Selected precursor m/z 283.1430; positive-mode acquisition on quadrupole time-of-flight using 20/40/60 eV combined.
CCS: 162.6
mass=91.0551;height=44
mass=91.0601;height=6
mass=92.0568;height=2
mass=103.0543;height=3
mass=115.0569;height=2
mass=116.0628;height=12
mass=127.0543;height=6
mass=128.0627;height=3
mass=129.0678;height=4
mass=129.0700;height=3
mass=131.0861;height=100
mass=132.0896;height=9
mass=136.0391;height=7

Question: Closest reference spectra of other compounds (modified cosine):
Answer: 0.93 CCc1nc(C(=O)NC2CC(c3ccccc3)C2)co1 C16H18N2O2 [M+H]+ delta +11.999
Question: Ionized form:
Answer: [M+H]+
Question: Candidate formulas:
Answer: C14H22ClF3 (-1.7 ppm), C17H18N2O2 (-3.9 ppm), C9H20ClFN6O (-4.9 ppm), C9H19FN4O5 (+6.3 ppm); 21 CHNOPSFCl formulas within 10 ppm
Question: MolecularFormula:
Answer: C17H18N2O2
Question: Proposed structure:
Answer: O=C(Cn1ccccc1=O)NC(c1ccccc1)C1CC1
Question: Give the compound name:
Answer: N-[cyclopropyl(phenyl)methyl]-2-(2-oxo-1,2-dihydropyridin-1-yl)acetamide
